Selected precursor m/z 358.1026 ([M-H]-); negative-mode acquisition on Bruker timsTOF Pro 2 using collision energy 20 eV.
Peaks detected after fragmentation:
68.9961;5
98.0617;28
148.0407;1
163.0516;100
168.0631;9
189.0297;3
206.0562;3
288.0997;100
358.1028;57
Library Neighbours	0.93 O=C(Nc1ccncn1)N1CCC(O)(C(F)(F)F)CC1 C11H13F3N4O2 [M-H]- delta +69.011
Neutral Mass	359.1093
Formula	C15H16F3N3O4
Fragments	288.0997 C14H14N3O4-; 206.0562 C9H8N3O3-; 189.0297 C9H5N2O3-; 163.0516 C8H7N2O2-; 98.0617 C5H8NO-; 68.9961 CF3-
Smiles	Cc1occc1-c1cc(NC(=O)N2CCC(O)(C(F)(F)F)CC2)no1
